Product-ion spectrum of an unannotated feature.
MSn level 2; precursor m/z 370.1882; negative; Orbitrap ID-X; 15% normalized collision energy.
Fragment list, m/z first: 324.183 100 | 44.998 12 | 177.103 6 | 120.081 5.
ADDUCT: [M+HCOO]-
NEUTRAL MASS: 325.1903
PRECURSOR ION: C19H24N5O3-
FRAGMENTS: 324.183 C18H22N5O-, 177.103 C10H13N2O-, 120.081 C8H10N-
NEUTRAL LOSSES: CH2O2 (formic acid from the adduct) to 324.183
FORMULA: C18H23N5O
RDBE: 10
GROUPS: urea; benzene ring
SMILES: Cc1cc(C)cc(NC(=O)N(C)C2CN(c3ccc(C)nn3)C2)c1
NAME: 1-(3,5-dimethylphenyl)-3-methyl-3-[1-(6-methylpyridazin-3-yl)azetidin-3-yl]urea
